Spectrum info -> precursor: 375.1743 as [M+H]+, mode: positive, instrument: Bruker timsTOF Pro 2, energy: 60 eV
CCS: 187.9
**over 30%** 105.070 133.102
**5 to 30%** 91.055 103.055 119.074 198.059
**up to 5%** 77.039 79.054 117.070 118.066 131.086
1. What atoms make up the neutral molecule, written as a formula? C20H26N2O3S
2. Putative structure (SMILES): CCc1ccc(C(C)NC(=O)CNc2cc(S(C)(=O)=O)ccc2C)cc1
3. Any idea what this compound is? N-[1-(4-ethylphenyl)ethyl]-2-[(5-methanesulfonyl-2-methylphenyl)amino]acetamide
